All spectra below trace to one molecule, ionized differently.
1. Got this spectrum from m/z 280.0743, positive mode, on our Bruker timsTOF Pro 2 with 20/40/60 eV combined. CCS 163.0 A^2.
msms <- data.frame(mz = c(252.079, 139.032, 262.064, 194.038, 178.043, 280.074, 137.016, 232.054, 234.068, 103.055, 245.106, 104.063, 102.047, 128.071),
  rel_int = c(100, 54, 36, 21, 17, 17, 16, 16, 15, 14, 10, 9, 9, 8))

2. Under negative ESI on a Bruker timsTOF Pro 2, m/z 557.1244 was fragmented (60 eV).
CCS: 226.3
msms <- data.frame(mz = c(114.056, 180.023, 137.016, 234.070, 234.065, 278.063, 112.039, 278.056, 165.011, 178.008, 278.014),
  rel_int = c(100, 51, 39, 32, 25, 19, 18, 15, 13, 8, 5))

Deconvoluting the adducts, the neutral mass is 279.0670 from 280.0743 as [M+H]+, 279.0658 from 557.1244 as [2M-H]-.
FORMULA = C14H14ClNO3
FRAGMENTS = from the [2M-H]- precursor, 234.070 C13H13ClNO-; 180.023 C9H7ClNO-; 137.016 C8H6Cl-; 114.056 C5H8NO2-; 112.039 C5H6NO2-
SMILES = O=C(O)C1CCN(C(=O)C2Cc3ccc(Cl)cc32)C1
